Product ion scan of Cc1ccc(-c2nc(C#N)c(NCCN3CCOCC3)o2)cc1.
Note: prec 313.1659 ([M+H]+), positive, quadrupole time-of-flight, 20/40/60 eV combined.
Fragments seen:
Ion m/z | 103.0552 | 114.0923 | 155.0614 | 157.0767 | 157.0979 | 183.0561 | 226.0984 | 313.1663
intensity | 14 | 48 | 23 | 27 | 85 | 6 | 14 | 100
Collision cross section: 179.8
